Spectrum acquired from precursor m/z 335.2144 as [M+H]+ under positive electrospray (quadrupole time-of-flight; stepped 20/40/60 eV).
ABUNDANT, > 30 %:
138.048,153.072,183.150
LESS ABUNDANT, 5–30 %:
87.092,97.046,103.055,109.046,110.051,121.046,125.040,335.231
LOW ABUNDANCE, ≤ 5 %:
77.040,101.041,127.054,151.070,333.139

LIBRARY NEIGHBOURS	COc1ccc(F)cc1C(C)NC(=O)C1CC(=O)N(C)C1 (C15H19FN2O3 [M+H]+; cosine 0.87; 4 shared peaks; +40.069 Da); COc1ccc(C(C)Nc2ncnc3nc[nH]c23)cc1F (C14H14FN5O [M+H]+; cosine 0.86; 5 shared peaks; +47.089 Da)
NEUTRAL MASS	334.2057
CANDIDATE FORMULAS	C17H32FO3P (-0.6 ppm), C20H31O2P (+2.9 ppm), C19H27FN2O2 (+4.4 ppm); 23 CHNOPSFCl formulas within 10 ppm
FORMULA	C19H27FN2O2
DIAGNOSTIC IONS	109.046 = fluorobenzyl
RDBE	7
SMILES	COc1cc(C(C)NC2CCN(C(=O)C3CCCC3)C2)ccc1F
